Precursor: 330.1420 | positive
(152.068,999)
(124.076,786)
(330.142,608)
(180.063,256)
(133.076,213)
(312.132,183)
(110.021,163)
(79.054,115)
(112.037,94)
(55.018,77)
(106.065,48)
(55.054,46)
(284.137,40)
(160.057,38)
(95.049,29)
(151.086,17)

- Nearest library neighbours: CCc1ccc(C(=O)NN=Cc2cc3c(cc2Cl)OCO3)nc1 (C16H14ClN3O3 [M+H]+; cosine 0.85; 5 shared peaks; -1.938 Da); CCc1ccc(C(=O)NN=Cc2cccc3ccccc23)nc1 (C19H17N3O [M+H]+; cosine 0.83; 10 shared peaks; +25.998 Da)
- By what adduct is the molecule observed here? [M+H]+
- Candidate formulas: C9H20FN5O7 (+0.1 ppm), C13H23N5OS2 (+1.0 ppm), C15H18F3N3O2 (-1.2 ppm), C12H19N5O6 (+3.6 ppm); 25 CHNOPSFCl formulas within 5 ppm
- So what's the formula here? C15H18F3N3O2
- Which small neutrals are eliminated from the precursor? H2O (water) to 312.132
- Degree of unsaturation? 7
- Substructures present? amide; lactam; pyridine; trifluoromethyl
- Elucidated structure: CCc1ccnc(C(=O)NC2CCCN(CC(F)(F)F)C2=O)c1
- Which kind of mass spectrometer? Orbitrap ID-X
- Which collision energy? stepped or merged NCE 20/30/60
